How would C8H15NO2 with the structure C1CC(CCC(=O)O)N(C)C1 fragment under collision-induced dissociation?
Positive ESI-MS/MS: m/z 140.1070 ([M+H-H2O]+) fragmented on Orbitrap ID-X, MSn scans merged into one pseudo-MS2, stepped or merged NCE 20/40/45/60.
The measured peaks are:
• 68.0494 (0.07)
• 69.0572 (0.06)
• 96.0807 (0.08)
• 97.0884 (0.18)
• 110.0963 (0.06)
• 140.1067 (1.00)
